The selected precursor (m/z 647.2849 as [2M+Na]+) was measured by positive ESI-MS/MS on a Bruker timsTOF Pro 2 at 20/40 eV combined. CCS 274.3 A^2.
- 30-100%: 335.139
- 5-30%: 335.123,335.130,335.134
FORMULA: C18H20N2O3
RDBE: 10
